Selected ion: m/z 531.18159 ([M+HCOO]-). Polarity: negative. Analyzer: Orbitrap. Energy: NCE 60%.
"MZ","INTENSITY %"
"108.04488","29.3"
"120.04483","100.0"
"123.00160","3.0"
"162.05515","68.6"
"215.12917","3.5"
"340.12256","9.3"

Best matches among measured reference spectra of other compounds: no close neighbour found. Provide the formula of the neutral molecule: C26H26N6O2S. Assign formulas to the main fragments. 340.12256 C17H18N5OS-; 120.04483 C7H6NO-; 108.04488 C6H6NO-. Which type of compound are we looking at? Piperazines. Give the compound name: Olmutinib. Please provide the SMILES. c1(Oc2nc(Nc3ccc(N4CCN(C)CC4)cc3)nc3ccsc23)cccc(NC(=O)C=C)c1.
